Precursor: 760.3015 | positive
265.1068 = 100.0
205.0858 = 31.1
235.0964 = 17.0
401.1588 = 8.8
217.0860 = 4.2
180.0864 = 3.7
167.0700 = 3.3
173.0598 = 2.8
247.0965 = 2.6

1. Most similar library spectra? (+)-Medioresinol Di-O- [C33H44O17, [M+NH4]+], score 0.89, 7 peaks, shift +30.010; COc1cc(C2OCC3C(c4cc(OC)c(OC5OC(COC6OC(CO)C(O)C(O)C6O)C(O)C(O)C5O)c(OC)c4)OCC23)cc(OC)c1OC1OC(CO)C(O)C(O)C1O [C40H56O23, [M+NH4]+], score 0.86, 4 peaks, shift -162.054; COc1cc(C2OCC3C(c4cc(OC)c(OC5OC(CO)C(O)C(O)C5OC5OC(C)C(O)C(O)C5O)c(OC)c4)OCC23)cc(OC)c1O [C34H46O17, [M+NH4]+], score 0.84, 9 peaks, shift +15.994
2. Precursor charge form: [M+NH4]+
3. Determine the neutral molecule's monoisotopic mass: 742.2684
4. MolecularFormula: C34H46O18
5. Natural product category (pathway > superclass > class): Shikimates and Phenylpropanoids; Lignans
6. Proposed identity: Liriodendrin
7. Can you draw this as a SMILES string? COc1cc(C2OCC3C(c4cc(OC)c(OC5OC(CO)C(O)C(O)C5O)c(OC)c4)OCC23)cc(OC)c1OC1OC(CO)C(O)C(O)C1O
8. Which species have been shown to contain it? Eleutherococcus senticosus, Viscum album, Kalopanax septemlobus, Sargentodoxa cuneata and others
9. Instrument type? Orbitrap ID-X
10. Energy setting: NCE 15
